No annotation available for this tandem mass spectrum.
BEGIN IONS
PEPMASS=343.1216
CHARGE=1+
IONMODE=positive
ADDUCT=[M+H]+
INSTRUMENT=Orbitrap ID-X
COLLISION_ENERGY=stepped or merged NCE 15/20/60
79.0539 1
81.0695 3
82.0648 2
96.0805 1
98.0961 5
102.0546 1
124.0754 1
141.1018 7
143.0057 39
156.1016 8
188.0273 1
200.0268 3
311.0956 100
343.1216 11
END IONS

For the [M+H]+ case the neutral comes to 343.1216 - 1.0073 = 342.1143 Da.
Of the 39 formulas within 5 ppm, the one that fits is C16H20ClFN2O3 (-0.9 ppm, RDBE 7).
Which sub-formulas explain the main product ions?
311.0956 C15H17ClFN2O2+, loss of methanol (CH4O)
156.1016 C8H14NO2+, loss of C8H7ClFNO
143.0057 C7H5ClF+, loss of C9H16N2O3
141.1018 C7H13N2O+, loss of C9H8ClFO2
98.0961 C6H12N+, loss of C10H9ClFNO3
81.0695 C6H9+, loss of C10H12ClFN2O3
Structural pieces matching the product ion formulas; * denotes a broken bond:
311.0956 *C(=O)N1CCC(CNC(=O)Cc2c(F)cccc2Cl)CC1
156.1016 *CC1CCN(C(=O)OC)CC1
143.0057 *Cc1c(F)cccc1Cl
98.0961 *CC1CCN(*)CC1
Our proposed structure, COC(=O)N1CCC(CNC(=O)Cc2c(F)cccc2Cl)CC1, matches the formula C16H20ClFN2O3.
